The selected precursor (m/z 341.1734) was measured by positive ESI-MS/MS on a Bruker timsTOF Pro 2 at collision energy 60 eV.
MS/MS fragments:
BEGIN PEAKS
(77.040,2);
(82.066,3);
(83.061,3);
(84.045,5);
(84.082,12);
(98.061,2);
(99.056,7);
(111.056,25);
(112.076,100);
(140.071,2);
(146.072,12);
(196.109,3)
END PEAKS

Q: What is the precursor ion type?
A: [M+H]+
Q: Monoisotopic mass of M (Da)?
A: 340.1648
Q: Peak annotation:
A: 146.072 C8H8N3+; 112.076 C6H10NO+; 111.056 C5H7N2O+; 99.056 C4H7N2O+; 84.082 C5H10N+
Q: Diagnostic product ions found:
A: 77.040 = phenyl
Q: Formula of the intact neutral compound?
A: C17H20N6O2
Q: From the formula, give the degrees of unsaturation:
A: 11
Q: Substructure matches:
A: tertiary amine; benzene ring; morpholine
Q: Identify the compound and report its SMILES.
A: Cc1nnc(C2CN(Cc3nncn3-c3ccccc3)CC(C)O2)o1
